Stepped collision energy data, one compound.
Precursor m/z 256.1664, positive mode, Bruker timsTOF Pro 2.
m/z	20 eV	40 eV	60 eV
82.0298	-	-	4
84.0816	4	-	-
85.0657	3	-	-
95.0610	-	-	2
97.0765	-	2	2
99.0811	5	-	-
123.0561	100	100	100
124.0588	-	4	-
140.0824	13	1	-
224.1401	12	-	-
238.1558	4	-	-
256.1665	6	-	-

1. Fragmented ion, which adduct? [M+H]+
2. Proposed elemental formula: C12H21N3O3
3. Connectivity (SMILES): COCC(C)(CCO)NC(=O)c1cnn(C)c1C
